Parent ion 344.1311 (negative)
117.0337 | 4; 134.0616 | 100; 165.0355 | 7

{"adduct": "[M-H]-", "neutral_mass": "345.1376", "formula": "C19H20FNO4", "rdbe": "10", "groups": "ester, amide, phenol, methoxy, benzene ring, aryl fluoride", "smiles": "O=C(NCC(Cc1ccc(O)c(F)c1)C(=O)OC)c1ccccc1C", "instrument": "Bruker timsTOF Pro 2", "collision_energy": "40 eV", "ccs": "182.5"}
